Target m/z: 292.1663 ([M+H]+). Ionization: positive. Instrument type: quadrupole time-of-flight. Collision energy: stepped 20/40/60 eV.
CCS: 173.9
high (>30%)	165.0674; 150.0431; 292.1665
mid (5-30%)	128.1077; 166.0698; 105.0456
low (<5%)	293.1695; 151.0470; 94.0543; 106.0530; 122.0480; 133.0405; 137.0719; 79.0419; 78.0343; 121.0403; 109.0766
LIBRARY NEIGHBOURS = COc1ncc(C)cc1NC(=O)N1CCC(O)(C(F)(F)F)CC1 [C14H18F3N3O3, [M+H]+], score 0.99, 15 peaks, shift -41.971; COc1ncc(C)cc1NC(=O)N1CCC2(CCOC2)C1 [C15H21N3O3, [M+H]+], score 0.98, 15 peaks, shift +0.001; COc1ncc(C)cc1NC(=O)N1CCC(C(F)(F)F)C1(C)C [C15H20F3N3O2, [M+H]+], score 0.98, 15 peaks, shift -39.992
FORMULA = C15H21N3O3
SMILES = COc1ncc(C)cc1NC(=O)N1CCOC2CCCC21
